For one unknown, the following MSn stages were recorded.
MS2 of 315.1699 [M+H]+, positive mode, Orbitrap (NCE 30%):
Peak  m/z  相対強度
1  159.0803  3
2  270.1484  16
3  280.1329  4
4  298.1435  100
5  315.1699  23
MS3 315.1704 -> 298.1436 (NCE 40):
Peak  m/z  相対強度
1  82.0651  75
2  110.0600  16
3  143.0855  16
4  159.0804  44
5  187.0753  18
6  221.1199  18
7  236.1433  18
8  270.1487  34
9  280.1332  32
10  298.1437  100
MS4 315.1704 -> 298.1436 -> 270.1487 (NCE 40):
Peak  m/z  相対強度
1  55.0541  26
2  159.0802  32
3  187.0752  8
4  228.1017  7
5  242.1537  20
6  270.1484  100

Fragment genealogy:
C18H23N2O3+ -(H3N)-> C18H20NO3+ -(CO)-> C17H20NO2+
Formula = C18H22N2O3
Class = Phenylpropanoids and polyketides > Coumarins and derivatives
Smiles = NC(=O)C1CCN(Cc2cc(=O)oc3c(C)c(C)ccc23)CC1
